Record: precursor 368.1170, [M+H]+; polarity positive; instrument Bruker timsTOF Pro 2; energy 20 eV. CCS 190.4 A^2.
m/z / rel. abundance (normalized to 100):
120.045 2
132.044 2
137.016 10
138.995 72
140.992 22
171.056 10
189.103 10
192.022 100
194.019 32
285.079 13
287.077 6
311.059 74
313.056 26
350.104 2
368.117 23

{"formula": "C20H18ClN3O2", "name": "2-({[5-(2-chlorophenyl)-1,3-oxazol-2-yl]methyl}amino)-N-(prop-2-en-1-yl)benzamide", "smiles": "C=CCNC(=O)c1ccccc1NCc1ncc(-c2ccccc2Cl)o1"}
